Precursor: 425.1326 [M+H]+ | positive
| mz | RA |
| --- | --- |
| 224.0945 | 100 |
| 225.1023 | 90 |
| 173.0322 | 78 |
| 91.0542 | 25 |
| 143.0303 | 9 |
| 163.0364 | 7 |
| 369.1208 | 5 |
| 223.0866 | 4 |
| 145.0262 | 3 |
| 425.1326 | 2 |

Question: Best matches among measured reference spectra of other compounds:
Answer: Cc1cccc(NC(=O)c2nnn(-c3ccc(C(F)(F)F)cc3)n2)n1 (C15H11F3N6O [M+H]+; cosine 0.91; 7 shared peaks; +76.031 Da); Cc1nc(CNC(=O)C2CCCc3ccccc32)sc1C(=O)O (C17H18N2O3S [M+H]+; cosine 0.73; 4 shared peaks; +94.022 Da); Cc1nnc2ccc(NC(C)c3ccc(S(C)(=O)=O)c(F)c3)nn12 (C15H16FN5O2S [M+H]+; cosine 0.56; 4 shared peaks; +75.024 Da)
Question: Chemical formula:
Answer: C21H15F3N6O
Question: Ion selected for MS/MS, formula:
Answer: C21H16F3N6O+
Question: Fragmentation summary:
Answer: 91.0542 C7H7+
Question: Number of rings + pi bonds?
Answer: 16
Question: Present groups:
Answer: amide; benzene ring; pyridine; trifluoromethyl
Question: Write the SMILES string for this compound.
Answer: O=C(c1nnn(-c2ccc(C(F)(F)F)cc2)n1)N(Cc1ccccc1)c1ccccn1
Question: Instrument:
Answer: Orbitrap ID-X
Question: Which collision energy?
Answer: NCE 20%
